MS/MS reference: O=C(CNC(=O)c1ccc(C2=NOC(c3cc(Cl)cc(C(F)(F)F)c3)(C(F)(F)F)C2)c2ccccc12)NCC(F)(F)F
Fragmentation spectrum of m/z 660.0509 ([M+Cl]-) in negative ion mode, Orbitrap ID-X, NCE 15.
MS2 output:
m/z 372.0978: 7.6%; 373.1010: 7.7%; 624.0718: 100.0%; 660.0485: 12.1%
